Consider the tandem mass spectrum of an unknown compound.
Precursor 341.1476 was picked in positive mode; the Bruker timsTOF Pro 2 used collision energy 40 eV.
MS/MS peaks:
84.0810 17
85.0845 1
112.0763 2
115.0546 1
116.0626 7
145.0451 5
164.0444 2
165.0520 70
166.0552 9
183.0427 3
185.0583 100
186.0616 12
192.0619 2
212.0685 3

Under [M+H]+, neutral M equals 341.1476 - 1.0073 = 340.1403 Da.
10 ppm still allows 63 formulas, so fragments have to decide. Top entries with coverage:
C12H17FN8O3 -1.3 ppm, 99%
C17H19F3N2O2 +1.4 ppm, 99%
C13H21N6O3P -2.8 ppm, 99%
C14H21ClN6O2 -3.3 ppm, 99%
Explained-intensity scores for C17H19F3N2O2 and C12H17FN8O3 are indistinguishable; the molecular formula is C17H19F3N2O2 (+1.4 ppm, RDBE 8).
Fragments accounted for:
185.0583 C10H8F3+, loss of C7H12N2O2
145.0451 C10H6F+, loss of C7H14F2N2O2
116.0626 C9H8+, loss of C8H12F3N2O2
84.0810 C5H10N+, loss of C12H10F3NO2
Annotation: O=C1NCCCCC1NC(=O)C1(c2cccc(C(F)(F)F)c2)CC1, C17H19F3N2O2
